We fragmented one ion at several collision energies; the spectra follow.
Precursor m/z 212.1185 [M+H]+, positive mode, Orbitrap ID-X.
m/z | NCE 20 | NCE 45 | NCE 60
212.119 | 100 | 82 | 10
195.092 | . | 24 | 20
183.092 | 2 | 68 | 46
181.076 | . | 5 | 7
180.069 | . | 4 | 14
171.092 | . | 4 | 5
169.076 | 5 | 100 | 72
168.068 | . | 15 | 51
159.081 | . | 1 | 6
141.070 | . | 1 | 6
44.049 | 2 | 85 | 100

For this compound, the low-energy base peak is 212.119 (C13H14N3+) and the high-energy base peak is 44.049 (C2H6N+).
Product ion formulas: 195.092 C13H11N2+, 183.092 C12H11N2+, 180.069 C12H8N2+, 169.076 C11H9N2+, 168.068 C11H8N2+, 44.049 C2H6N+
Formula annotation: C13H13N3
Deduced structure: c1cnc2cc3c(cc2n1)C1CNCC3C1
What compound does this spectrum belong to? Varenicline
